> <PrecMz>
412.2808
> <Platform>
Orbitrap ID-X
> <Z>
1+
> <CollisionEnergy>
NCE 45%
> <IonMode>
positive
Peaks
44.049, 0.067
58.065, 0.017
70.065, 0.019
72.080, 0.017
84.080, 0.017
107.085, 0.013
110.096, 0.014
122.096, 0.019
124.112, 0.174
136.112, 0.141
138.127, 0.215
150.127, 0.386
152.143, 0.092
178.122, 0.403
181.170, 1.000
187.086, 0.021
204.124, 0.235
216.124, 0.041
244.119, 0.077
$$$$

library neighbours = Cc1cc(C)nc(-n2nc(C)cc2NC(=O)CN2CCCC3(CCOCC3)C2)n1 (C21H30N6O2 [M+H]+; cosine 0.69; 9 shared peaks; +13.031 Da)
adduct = [M+H]+
candidate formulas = C14H37N9O3S (-1.2 ppm), C22H41N3S2 (-1.6 ppm), C22H33N7O (-2.8 ppm), C20H42ClNO5 (-4.0 ppm), C14H34FN9O4 (+4.2 ppm); 20 CHNOPSFCl formulas within 5 ppm
formula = C22H33N7O
rdbe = 10
groups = amide; tertiary amine; piperidine; pyrazole; pyrimidine
smiles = Cc1cc(C)nc(-n2nc(C)cc2NC(=O)CN2CCCC3(CCN(C)CC3)C2)n1
